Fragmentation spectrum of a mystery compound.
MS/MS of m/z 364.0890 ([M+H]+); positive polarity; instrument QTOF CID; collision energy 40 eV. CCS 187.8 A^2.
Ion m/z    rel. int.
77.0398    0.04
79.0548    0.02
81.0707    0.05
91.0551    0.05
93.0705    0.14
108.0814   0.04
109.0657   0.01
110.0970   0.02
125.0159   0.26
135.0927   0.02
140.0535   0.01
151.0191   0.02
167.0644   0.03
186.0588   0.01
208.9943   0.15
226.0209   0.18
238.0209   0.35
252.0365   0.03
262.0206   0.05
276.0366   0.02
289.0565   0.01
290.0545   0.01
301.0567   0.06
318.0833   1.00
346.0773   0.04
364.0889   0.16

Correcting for [M+H]+, the parent compound comes out at 364.0890 - 1.0073 = 363.0817 Da.
Within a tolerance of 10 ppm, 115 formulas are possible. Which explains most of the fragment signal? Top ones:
C11H13F3N7O2P -0.9 ppm, 100%
C12H15F2N5O4S +1.2 ppm, 100%
C15H17N5O2S2 -1.8 ppm, 100%
C17H18ClN3O2S +2.5 ppm, 100%
No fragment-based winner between C17H18ClN3O2S and C15H17N5O2S2; C17H18ClN3O2S is assigned (+2.5 ppm, RDBE 10).
Proposed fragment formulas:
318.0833 C16H17ClN3S+, loss of formic acid (or H2O + CO) (CH2O2)
238.0209 C10H9ClN3S+, loss of C7H10O2
226.0209 C9H9ClN3S+, loss of C8H10O2
208.9943 C9H6ClN2S+, loss of C8H13NO2
125.0159 C7H6Cl+, loss of C10H13N3O2S; chlorobenzyl
Hence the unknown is O=C(O)C12CCCC1CN(c1nnc(Cc3ccc(Cl)cc3)s1)C2, corresponding to C17H18ClN3O2S.
